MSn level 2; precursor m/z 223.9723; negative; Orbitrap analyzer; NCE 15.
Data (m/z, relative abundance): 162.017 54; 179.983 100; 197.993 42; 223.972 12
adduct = [M-H]-
formula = C7H3ClF3NO2
neutral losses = CO2 (carbon dioxide) to 179.983
smiles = O=C(O)c1ncc(C(F)(F)F)cc1Cl
